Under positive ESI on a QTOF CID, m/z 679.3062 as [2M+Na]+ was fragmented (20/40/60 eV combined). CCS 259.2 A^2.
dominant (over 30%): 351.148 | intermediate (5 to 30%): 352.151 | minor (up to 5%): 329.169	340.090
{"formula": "C19H21FN2O2"}
